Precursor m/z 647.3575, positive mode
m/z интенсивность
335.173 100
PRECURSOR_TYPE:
[2M+Na]+
Candidate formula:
C19H24N2O2
Which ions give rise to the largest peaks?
335.173 C19H24N2NaO2+
Which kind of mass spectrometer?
Bruker timsTOF Pro 2
Which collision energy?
40 eV
CCS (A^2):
244.2
